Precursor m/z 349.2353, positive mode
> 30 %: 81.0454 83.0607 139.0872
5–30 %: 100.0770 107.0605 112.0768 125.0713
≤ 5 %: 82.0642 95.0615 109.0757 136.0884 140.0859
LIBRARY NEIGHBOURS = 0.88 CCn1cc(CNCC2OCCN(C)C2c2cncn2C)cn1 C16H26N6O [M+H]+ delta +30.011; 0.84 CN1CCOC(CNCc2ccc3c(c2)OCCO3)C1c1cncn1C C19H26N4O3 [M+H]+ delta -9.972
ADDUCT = [M+H]+
CANDIDATE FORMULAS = C17H28N6O2 (+1.9 ppm), C16H33ClN4O2 (-3.4 ppm), C16H32N2O6 (+5.7 ppm), C12H26F2N10 (-8.5 ppm); 24 CHNOPSFCl formulas within 10 ppm
FORMULA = C17H28N6O2
PRECURSOR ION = C17H29N6O2+
FRAGMENTS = 139.0872 C7H11N2O+; 112.0768 C6H10NO+; 100.0770 C5H10NO+; 83.0607 C4H7N2+; 81.0454 C4H5N2+
DIAGNOSTIC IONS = 100.0770 = methylene-morpholinium
SMILES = c1c(CNCC2OCCN(C)C2c2cncn2C)cnn1CCOC
INSTRUMENT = Bruker timsTOF Pro 2
COLLISION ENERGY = 60 eV
CCS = 174.1
